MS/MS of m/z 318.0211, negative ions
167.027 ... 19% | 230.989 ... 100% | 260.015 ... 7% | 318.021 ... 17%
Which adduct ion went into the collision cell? [M-H]-. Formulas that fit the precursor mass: C12H14ClNO5S (+0.8 ppm), C14H11ClN3O2P (+2.0 ppm), C12H15Cl2N3OS (-9.1 ppm), C6H12ClF2N7S2 (+9.9 ppm); 82 CHNOPSFCl formulas within 10 ppm. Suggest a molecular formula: C12H14ClNO5S. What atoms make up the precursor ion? C12H13ClNO5S-. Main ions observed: 260.015 C10H11ClNO3S-, 230.989 C9H8ClO3S-, 167.027 C9H8ClO-. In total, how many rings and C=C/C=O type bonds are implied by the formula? 6. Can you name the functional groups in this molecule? carboxylic acid, sulfonamide, benzene ring, aryl chloride. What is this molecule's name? 2-(N-methyl-7-chloro-2-methyl-2,3-dihydro-1-benzofuran-5-sulfonamido)acetic acid. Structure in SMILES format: CC1Cc2cc(S(=O)(=O)N(C)CC(=O)O)cc(Cl)c2O1. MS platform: Bruker timsTOF Pro 2. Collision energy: 20/40/60 eV combined. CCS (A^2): 174.8.
